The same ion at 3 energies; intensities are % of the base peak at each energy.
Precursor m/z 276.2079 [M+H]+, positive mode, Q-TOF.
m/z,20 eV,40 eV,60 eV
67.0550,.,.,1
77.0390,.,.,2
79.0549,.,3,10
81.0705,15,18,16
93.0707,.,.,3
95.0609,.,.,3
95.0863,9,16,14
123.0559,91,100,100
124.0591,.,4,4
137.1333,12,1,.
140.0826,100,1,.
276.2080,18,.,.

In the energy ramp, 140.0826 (C6H10N3O+) starts as the base peak and 123.0559 (C6H7N2O+) ends as it.
1. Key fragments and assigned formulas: 140.0826 C6H10N3O+, 137.1333 C10H17+, 123.0559 C6H7N2O+, 95.0863 C7H11+, 81.0705 C6H9+, 79.0549 C6H7+
2. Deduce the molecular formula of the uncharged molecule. C16H25N3O
3. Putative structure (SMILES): [nH]1nc(C(=O)NC2CCCCC23CCCC3)c(C)c1C
4. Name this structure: 4,5-dimethyl-N-{spiro[4.5]decan-6-yl}-1H-pyrazole-3-carboxamide
